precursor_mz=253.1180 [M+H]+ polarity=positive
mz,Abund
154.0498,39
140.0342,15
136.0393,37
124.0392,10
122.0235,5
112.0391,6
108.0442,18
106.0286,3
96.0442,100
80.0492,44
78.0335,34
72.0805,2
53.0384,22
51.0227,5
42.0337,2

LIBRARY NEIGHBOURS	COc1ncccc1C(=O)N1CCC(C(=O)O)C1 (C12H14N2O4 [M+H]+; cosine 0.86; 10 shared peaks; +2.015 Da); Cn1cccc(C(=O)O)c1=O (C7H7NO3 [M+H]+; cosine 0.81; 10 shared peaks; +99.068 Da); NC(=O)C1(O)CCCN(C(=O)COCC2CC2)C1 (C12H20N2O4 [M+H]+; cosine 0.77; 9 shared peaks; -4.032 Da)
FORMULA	C12H16N2O4
FRAGMENTS	136.0393 C7H6NO2+, 96.0442 C5H6NO+, 80.0492 C5H6N+
SMILES	CCCN(CC(=O)O)C(=O)c1cccnc1OC
INSTRUMENT	Orbitrap ID-X
COLLISION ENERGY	NCE 60
